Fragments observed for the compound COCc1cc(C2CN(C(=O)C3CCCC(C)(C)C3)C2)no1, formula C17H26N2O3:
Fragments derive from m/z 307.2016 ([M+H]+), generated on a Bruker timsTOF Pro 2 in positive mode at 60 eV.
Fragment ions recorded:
+++ (>30%): 69.070 [C5H9+], 140.072 [C7H10NO2+]
++ (5-30%): 80.050 [C5H6N+], 82.065 [C5H8N+], 92.050 [C6H6N+], 95.061 [C5H7N2+], 108.045 [C6H6NO+], 109.077 [C6H9N2+], 111.118 [C8H15+]
+ (<5%): 67.054 [C5H7+], 169.097 [C8H13N2O2+]
CCS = 181.8
